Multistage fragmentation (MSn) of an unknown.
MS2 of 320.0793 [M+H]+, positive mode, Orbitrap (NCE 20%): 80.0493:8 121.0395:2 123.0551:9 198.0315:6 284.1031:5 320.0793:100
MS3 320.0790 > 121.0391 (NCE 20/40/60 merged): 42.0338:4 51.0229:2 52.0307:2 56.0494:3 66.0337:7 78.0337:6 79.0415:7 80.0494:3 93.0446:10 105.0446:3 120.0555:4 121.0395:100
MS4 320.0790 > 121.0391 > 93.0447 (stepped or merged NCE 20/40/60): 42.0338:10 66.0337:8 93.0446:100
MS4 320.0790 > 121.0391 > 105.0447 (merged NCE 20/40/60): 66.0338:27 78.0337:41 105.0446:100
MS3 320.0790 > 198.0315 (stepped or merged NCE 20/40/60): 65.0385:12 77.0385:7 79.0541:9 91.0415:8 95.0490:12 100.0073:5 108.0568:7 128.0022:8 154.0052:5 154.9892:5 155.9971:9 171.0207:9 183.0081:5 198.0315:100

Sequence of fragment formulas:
C15H15ClN3O3+ -(C9H10ClNO2)-> C6H5N2O+ -(CO)-> C5H5N2+
C15H15ClN3O3+ -(C9H10ClNO2)-> C6H5N2O+ -(O)-> C6H5N2+
C15H15ClN3O3+ -(C6H6N2O)-> C9H9ClNO2+
FORMULA: C15H14ClN3O3
SMILES: C(=NNC(=O)c1ccncc1)c1cc(OC)c(OC)cc1Cl
